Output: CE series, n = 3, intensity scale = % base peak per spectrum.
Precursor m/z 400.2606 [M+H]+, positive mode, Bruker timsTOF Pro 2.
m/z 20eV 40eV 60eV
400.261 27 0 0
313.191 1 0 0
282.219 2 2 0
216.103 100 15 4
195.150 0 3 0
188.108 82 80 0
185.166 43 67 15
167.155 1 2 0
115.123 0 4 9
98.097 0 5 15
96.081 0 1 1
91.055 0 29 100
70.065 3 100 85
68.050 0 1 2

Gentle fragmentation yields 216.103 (C13H14NO2+) as the main ion, while stronger fragmentation makes 91.055 (C7H7+) the main ion.
Which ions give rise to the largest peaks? 216.103 C13H14NO2+; 188.108 C12H14NO+; 185.166 C10H21N2O+; 98.097 C6H12N+; 91.055 C7H7+; 70.065 C4H8N+. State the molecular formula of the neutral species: C23H33N3O3. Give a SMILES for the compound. CCCC(=O)NCC1CCCN(C(=O)C2CCCN2C(=O)Cc2ccccc2)C1.
